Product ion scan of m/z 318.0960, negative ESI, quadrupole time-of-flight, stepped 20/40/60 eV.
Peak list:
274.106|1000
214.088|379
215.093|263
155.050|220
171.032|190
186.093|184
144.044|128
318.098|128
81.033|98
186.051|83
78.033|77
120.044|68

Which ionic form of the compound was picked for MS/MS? [M-H]-
Neutral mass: 319.1031
Note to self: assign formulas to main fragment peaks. 274.106 C13H15F3NO2-, 215.093 C11H12F3N-, 214.088 C13H12NO2-, 171.032 C10H5NO2-, 144.044 C9H6NO-
Give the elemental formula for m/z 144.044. C9H6NO-
Neutral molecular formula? C14H16F3NO4
IHD? 6
Substructure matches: carboxylic acid; amide; pyrrolidine; furan; trifluoromethyl
Can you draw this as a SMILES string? CC(C)c1ccoc1C(=O)N1CCC(C(=O)O)(C(F)(F)F)C1
